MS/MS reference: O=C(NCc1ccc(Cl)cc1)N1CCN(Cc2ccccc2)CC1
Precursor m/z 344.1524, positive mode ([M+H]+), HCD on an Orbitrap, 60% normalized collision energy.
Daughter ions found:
91.054 999
85.076 117
177.139 98
56.049 42
125.015 25
